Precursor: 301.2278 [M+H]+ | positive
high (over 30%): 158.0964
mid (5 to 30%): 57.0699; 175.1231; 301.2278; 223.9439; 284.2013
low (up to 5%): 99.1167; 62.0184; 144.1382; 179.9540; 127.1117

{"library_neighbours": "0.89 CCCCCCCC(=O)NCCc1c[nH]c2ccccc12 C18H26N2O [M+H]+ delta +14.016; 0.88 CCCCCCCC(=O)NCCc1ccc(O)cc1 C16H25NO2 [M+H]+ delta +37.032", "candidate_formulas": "C19H28N2O (+1.2 ppm), C17H33O2P (-4.3 ppm), C18H33ClO (-4.9 ppm); 5 CHNOPSFCl formulas within 5 ppm", "formula": "C19H28N2O", "fragments": "284.2013 C19H26NO+; 175.1231 C11H15N2+; 158.0964 C11H12N+; 99.1167 C7H15+; 57.0699 C4H9+", "smiles": "CCCC(CCC)C(=O)NCCc1c[nH]c2ccc(C)cc12", "instrument": "Orbitrap ID-X", "collision_energy": "20% (normalized)"}
